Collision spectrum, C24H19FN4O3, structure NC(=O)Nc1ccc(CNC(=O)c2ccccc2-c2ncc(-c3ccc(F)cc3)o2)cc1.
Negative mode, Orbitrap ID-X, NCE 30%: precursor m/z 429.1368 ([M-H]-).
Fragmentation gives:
ions:
  281.0731: 999  # C16H10FN2O2-
  280.0656: 55  # C16H9FN2O2-
  41.9981: 50  # CNO-
